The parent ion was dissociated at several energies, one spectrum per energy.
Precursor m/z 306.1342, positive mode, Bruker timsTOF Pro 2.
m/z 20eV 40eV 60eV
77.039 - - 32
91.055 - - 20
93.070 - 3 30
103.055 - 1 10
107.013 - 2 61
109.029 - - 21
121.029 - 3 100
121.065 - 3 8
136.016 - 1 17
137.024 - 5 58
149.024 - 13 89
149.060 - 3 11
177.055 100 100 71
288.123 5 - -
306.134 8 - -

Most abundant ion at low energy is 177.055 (C10H9O3+); at high energy it is 121.029 (C7H5O2+).
1. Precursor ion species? [M+H]+
2. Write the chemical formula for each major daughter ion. 177.055 C10H9O3+, 149.060 C9H9O2+, 149.024 C8H5O3+, 137.024 C7H5O3+, 121.029 C7H5O2+, 109.029 C6H5O2+, 107.013 C6H3O2+, 103.055 C8H7+
3. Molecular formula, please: C16H19NO5
4. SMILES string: O=C(O)CC1CCCN1C(=O)c1ccc2c(c1)OCCCO2
